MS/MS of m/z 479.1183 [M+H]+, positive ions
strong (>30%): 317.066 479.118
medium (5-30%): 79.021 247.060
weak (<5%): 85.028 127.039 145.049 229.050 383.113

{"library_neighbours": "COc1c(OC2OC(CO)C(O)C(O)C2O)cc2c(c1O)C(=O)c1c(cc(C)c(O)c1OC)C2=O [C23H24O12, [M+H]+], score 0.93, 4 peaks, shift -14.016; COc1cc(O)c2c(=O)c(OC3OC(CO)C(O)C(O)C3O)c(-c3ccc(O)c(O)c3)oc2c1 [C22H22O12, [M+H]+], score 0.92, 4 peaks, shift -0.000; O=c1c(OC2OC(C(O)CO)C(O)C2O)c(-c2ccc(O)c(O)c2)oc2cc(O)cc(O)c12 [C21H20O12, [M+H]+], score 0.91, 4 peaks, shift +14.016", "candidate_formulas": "C22H22O12 (-0.2 ppm), C12H26ClF3N4O8S (-0.4 ppm), C20H28Cl2F4O2S (-2.7 ppm), C24H22ClF3N2OS (+3.5 ppm); 220 CHNOPSFCl formulas within 5 ppm", "formula": "C22H22O12", "fragments": "317.066 C16H13O7+; 85.028 C4H5O2+", "groups": "phenol, alcohol, methoxy, glycoside, benzene ring", "smiles": "COc1c(-c2ccc(O)c(OC3OC(CO)C(O)C(O)C3O)c2)oc2cc(O)cc(O)c2c1=O", "instrument": "Orbitrap ID-X", "collision_energy": "20% (normalized)"}
